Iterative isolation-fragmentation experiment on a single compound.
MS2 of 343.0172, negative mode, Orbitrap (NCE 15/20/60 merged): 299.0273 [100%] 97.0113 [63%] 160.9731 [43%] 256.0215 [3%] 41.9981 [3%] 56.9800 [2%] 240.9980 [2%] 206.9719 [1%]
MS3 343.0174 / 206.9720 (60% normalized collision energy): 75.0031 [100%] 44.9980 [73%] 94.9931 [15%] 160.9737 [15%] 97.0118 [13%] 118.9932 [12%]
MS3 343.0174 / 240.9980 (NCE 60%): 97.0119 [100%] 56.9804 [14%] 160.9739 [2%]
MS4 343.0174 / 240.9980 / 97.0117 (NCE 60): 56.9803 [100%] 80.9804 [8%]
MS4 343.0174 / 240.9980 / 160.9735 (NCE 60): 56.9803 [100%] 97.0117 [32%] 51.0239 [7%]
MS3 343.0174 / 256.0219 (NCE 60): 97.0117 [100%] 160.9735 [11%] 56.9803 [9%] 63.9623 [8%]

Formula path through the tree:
C11H11N4O5S2-, minus C3H4NO3 gives C8H7N3O2S2-, minus C3H2N3O2S gives C5H5S-
C11H11N4O5S2-, minus C3H4NO3 gives C8H7N3O2S2-, minus C3H2N3 gives C5H5O2S2-
C11H11N4O5S2-, minus C2HNO3 gives C9H10N3O2S2-
ADDUCT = [M-H]-
FORMULA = C11H12N4O5S2
SMILES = c1(C(=O)O)sc(S(=O)(=O)Nc2cnn(CC(N)=O)c2)cc1C
NAME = 5-{[1-(carbamoylmethyl)-1H-pyrazol-4-yl]sulfamoyl}-3-methylthiophene-2-carboxylic acid
